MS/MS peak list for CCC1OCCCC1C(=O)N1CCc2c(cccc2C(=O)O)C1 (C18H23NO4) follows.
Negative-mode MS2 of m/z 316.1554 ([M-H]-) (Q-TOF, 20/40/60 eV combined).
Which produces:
Tall: 272.166 [C17H22NO2-]	316.156 [C18H22NO4-] | Medium: 130.066 [C9H8N-]	132.082 [C9H10N-]	133.065 [C9H9O-] | Short: 242.154 [C16H20NO-]
Collision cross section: 197.2
